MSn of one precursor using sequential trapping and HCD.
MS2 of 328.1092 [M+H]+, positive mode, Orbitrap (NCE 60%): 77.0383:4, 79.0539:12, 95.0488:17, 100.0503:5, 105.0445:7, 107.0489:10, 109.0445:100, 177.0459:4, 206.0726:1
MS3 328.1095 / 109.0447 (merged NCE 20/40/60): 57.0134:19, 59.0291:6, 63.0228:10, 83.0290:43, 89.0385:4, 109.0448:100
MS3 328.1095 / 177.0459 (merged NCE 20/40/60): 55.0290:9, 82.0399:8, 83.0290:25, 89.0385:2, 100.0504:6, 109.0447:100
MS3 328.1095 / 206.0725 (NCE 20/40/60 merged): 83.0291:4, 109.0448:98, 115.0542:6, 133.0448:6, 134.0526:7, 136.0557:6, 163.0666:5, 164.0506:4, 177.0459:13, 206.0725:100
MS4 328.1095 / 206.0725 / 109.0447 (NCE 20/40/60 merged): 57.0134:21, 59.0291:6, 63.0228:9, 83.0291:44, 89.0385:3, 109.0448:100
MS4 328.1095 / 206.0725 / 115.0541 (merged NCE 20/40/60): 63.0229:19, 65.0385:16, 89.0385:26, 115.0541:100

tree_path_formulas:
C17H15FN3O3+, minus C10H9N3O3 gives C7H6F+
C17H15FN3O3+, minus C8H9NO2 gives C9H6FN2O+
C17H15FN3O3+, minus C7H6O2 gives C10H9FN3O+, minus C3H3N3O gives C7H6F+
{"formula": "C17H14FN3O3", "smiles": "O=C(COc1ccccc1)Nc1nnc(Cc2ccc(F)cc2)o1"}
